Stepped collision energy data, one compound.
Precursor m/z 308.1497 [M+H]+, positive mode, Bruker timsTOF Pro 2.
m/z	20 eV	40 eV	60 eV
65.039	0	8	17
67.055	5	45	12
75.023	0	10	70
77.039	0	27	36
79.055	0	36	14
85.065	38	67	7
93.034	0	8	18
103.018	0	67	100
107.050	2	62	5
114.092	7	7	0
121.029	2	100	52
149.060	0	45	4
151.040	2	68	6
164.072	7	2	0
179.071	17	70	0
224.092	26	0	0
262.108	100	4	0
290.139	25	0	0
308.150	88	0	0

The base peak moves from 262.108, C14H16NO4+, at the lowest energy to 103.018, C7H3O+, at the highest.
Fragments	290.139 C16H20NO4+, 262.108 C14H16NO4+, 224.092 C11H14NO4+, 179.071 C10H11O3+, 151.040 C8H7O3+, 149.060 C9H9O2+, 121.029 C7H5O2+, 107.050 C7H7O+
Formula	C16H21NO5
Smiles	CCOC(=O)c1ccc(OCC(=O)NCC2CCCO2)cc1
